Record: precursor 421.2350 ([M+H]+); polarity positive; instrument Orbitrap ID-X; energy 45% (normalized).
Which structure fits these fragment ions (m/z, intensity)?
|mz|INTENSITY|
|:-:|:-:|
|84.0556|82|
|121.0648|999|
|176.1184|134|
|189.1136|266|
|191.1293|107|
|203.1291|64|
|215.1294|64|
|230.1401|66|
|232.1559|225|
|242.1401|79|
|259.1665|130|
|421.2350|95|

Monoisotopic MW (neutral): 420.2274. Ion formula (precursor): C23H29N6O2+. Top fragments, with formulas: 259.1665 C13H19N6+; 176.1184 C10H14N3+; 121.0648 C8H9O+. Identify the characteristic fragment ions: 121.0648 = methoxybenzyl. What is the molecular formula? C23H28N6O2. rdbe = 13. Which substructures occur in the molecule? amide, methoxy, benzene ring, piperidine, pyrazole, pyrimidine. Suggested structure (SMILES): COc1ccc(CCC(=O)Nc2cnn(-c3ncncc3N3CCC(C)CC3)c2)cc1. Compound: 3-(4-METHOXYPHENYL)-N-{1-[5-(4-METHYLPIPERIDIN-1-YL)PYRIMIDIN-4-YL]-1H-PYRAZOL-4-YL}PROPANAMIDE.
